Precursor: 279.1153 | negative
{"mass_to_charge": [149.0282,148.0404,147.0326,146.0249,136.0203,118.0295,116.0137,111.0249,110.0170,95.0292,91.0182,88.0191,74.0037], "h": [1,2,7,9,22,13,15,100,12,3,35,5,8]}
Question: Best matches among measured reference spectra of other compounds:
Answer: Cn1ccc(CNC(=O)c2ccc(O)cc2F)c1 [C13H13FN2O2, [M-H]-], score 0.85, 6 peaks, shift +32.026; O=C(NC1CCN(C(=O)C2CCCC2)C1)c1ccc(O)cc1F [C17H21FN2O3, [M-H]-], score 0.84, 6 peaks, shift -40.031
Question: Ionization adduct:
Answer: [M-H]-
Question: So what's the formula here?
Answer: C14H17FN2O3
Question: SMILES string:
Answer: c1(O)cccc(F)c1C(=O)N(CC(N)=O)C1CCCC1
Question: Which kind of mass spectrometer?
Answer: Bruker timsTOF Pro 2
Question: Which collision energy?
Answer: 60 eV
Question: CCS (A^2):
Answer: 160.4
